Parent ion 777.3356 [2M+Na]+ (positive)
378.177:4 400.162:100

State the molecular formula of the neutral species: C22H23N3O3
Instrument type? Bruker timsTOF Pro 2
Energy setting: 60 eV
Collision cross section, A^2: 270.6
